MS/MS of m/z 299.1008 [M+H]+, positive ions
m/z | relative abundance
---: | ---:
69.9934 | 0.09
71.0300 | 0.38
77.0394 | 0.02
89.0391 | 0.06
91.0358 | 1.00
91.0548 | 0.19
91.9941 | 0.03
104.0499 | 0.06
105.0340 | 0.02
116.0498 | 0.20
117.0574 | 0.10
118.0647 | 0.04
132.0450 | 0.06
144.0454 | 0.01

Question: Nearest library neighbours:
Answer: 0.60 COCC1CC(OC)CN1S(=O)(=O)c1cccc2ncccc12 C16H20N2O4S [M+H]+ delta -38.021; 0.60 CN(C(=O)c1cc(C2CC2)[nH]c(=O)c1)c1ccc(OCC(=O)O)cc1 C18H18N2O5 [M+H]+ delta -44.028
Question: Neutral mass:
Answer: 298.0929
Question: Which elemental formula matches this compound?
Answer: C14H13F3N2O2
Question: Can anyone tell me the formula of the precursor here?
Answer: C14H14F3N2O2+
Question: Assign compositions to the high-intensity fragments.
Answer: 116.0498 C8H6N+; 91.0358 C4H5F2+; 71.0300 C4H4F+
Question: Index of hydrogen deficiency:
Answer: 8
Question: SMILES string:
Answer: CC(C)(C(=O)Nc1nc(-c2ccccc2)co1)C(F)(F)F
Question: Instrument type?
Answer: Bruker timsTOF Pro 2
Question: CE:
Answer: 60 eV
Question: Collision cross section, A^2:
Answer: 164.6
